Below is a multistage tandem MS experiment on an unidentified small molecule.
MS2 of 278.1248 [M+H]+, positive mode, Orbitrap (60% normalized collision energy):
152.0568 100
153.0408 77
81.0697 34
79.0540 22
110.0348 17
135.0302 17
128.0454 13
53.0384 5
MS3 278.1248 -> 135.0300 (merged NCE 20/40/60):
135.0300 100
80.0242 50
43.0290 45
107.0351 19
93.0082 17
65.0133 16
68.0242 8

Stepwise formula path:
C12H16N5O3+ -(C7H13NO2)-> C5H3N4O+
formula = C12H15N5O3
name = Entecavir
smiles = C=C1C(CO)C(O)CC1n1cnc2c(=O)nc(N)[nH]c21
